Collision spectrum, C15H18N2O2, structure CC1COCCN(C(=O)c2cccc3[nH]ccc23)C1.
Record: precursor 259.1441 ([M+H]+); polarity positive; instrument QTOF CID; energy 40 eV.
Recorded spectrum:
{89.039(6), 116.050(100), 134.060(2), 144.045(74)}
